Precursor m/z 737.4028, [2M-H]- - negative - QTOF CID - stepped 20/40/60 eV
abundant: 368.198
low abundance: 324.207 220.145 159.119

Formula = C21H27N3O3
Name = 3-phenyl-3-[1-(1,3,5-trimethyl-1H-pyrazole-4-carbonyl)piperidin-4-yl]propanoic acid
Smiles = Cc1nn(C)c(C)c1C(=O)N1CCC(C(CC(=O)O)c2ccccc2)CC1
